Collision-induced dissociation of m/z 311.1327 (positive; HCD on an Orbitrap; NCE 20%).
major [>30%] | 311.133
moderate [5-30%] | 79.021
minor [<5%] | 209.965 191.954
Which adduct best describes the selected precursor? [M+H]+
What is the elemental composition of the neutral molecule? C17H18N4S
Identify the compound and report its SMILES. CCc1nc(Nc2nc3ccccc3s2)nc2c1CCCC2
